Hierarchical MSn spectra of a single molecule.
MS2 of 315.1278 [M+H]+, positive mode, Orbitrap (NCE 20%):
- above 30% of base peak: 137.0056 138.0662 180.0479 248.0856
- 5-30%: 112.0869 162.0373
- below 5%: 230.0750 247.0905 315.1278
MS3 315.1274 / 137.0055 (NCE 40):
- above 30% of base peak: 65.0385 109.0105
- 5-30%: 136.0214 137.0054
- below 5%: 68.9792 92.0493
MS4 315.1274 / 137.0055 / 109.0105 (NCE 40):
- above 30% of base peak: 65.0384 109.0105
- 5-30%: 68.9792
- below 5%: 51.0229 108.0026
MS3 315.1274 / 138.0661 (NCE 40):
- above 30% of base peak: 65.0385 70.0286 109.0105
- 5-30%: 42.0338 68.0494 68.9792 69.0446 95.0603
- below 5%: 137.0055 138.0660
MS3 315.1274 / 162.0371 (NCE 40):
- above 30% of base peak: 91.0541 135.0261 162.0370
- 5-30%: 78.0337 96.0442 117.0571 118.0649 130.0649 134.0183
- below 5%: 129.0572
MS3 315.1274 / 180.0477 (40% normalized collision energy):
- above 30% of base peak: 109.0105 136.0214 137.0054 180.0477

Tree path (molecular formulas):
C16H19N4OS+, minus C9H14N4 gives C7H5OS+, minus CO gives C6H5S+
C16H19N4OS+, minus C10H11NS gives C6H8N3O+
C16H19N4OS+, minus C7H11N3O gives C9H8NS+
C16H19N4OS+, minus C7H9N3 gives C9H10NOS+
{"formula": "C16H18N4OS", "smiles": "O=C(CC(c1ccsc1)n1cccc1)NCCn1cccn1", "name": "N-[2-(1H-pyrazol-1-yl)ethyl]-3-(1H-pyrrol-1-yl)-3-(thiophen-3-yl)propanamide"}
